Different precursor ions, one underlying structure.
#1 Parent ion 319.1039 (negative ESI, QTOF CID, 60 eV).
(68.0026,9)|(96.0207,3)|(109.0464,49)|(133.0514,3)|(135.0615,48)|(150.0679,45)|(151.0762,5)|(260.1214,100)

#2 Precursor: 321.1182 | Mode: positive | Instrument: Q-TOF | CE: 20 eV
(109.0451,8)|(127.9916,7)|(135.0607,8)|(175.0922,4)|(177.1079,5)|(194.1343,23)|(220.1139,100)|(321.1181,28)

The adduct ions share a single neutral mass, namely 320.1112 from 319.1039 as [M-H]-, 320.1109 from 321.1182 as [M+H]+.
- Formula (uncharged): C15H17FN4OS
- Can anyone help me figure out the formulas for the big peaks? from the [M-H]- precursor, 135.0615 C9H8F-; 109.0464 C7H6F-; 68.0026 C2N2O-
- Candidate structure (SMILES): O=C(Nc1nncs1)N1CCC(Cc2cccc(F)c2)CC1
